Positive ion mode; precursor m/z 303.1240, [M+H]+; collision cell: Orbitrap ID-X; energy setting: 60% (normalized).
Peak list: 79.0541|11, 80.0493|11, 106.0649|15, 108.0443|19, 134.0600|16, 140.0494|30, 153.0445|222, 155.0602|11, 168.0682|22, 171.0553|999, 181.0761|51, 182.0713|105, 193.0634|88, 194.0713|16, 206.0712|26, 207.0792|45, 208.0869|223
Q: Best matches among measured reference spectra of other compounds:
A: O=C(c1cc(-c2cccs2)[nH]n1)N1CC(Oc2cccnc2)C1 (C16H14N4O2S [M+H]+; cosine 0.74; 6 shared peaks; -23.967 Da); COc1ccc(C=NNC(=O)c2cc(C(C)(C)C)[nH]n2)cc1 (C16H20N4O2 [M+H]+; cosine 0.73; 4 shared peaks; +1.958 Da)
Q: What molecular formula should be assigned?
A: C18H14N4O
Q: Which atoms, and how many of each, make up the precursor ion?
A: C18H15N4O+
Q: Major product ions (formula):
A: 208.0869 C13H10N3+, 182.0713 C11H8N3+, 153.0445 C10H5N2+
Q: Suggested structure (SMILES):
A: N#Cc1cc(N2CC(Oc3ccncc3)C2)nc2ccccc12
